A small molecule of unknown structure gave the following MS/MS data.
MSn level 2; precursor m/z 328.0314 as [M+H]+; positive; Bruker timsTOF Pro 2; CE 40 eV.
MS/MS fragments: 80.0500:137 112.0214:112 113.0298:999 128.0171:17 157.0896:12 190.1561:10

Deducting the [M+H]+ adduct from the precursor gives 328.0314 - 1.0073 = 327.0241 Da.
Accurate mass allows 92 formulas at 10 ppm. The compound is C13H13NO5S2 (+1.9 ppm, 8 rings plus double bonds).
Annotated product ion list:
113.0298 C5H7NS+, loss of C8H7O5S
112.0214 C5H6NS+, loss of C8H8O5S
Substructures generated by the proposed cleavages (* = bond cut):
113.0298 *Nc1cscc1C
112.0214 *Nc1cscc1C
Answer: C13H13NO5S2, Cc1cc(C(=O)O)c(O)c(S(=O)(=O)Nc2cscc2C)c1
